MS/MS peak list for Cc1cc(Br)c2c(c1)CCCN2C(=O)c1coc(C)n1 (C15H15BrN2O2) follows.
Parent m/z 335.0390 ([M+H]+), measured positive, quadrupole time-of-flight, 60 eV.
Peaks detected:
82.030:43 110.024:100 130.065:14 131.073:18 144.081:27 146.097:14 156.068:6 171.092:6 185.109:6 187.098:7 199.088:13 211.087:10 213.067:4 213.103:24 214.110:29 224.007:12 239.118:11
CCS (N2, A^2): 162.6
